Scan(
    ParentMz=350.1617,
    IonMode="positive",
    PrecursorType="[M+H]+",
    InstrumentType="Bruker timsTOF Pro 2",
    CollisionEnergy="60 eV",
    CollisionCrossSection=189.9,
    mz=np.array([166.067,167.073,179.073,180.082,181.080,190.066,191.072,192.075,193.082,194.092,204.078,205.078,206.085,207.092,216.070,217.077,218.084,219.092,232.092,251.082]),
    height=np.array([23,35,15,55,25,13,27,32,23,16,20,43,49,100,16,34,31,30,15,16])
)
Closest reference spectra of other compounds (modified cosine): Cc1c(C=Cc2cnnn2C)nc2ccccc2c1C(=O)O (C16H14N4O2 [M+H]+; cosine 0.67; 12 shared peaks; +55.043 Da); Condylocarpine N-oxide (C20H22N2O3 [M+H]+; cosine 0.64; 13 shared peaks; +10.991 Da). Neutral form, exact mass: 349.1539. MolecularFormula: C19H19N5O2. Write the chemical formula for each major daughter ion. 207.092 C14H11N2+; 206.085 C14H10N2+; 205.078 C14H9N2+; 180.082 C13H10N+; 167.073 C12H9N+. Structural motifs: carboxylic acid, tertiary amine, benzene ring, pyridine. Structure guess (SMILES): CCN1CC(=Cc2cnnn2C)c2nc3ccccc3c(C(=O)O)c2C1.
